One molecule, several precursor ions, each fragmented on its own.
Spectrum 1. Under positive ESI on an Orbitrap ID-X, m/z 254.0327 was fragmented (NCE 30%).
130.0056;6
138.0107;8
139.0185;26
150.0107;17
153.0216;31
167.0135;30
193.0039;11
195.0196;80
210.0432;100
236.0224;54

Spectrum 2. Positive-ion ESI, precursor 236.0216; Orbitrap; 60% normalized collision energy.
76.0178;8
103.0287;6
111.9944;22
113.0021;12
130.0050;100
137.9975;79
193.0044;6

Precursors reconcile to 253.0254 from 254.0327 as [M+H]+, 253.0249 from 236.0216 as [M+H-H2O]+.
{"formula": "C10H8ClN3O3", "fragments": "from the [M+H]+ precursor, 236.0224 C10H7ClN3O2+, 210.0432 C9H9ClN3O+", "smiles": "COc1cc(C(=O)O)n(-c2ncccc2Cl)n1", "name": "1-(3-chloropyridin-2-yl)-3-methoxy-1H-pyrazole-5-carboxylic acid"}
